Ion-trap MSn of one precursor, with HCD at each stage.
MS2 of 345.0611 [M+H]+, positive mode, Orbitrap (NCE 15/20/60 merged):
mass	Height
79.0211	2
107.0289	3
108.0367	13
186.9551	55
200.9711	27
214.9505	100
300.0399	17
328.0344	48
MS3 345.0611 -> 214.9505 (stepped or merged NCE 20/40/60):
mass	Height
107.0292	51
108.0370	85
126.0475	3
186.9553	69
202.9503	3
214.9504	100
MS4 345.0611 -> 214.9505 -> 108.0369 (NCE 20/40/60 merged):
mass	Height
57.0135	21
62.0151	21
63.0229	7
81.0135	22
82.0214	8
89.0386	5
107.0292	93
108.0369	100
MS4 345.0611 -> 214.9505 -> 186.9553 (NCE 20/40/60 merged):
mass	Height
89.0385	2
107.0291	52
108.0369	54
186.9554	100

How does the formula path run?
C14H19BrFN2O2+ -(C6H14N2O)-> C8H5BrFO+ -(CBrO)-> C7H5F+
C14H19BrFN2O2+ -(C6H14N2O)-> C8H5BrFO+ -(CO)-> C7H5BrF+
formula	C14H18BrFN2O2
smiles	Cc1c(Br)cc(F)cc1C(=O)N(CC(N)=O)CC(C)C
name	2-[1-(3-bromo-5-fluoro-2-methylphenyl)-N-(2-methylpropyl)formamido]acetamide
